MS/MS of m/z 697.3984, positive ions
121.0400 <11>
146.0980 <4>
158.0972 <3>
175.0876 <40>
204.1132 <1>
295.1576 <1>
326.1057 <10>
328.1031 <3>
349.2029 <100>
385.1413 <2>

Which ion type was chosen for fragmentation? [2M+H]+
Elemental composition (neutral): C21H24N4O
Can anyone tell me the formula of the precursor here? C42H49N8O2+
Key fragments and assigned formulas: 349.2029 C21H25N4O+; 175.0876 C10H11N2O+; 121.0400 C6H5N2O+
Annotated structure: c1ccc(C)c2[nH]cc(CCNC(=O)c3ccc(NCC4CC4)nc3)c12
Name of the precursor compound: 6-[(cyclopropylmethyl)amino]-N-[2-(7-methyl-1H-indol-3-yl)ethyl]pyridine-3-carboxamide
Which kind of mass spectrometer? Bruker timsTOF Pro 2
CE: 20/40/60 eV combined
Collision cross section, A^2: 262.7
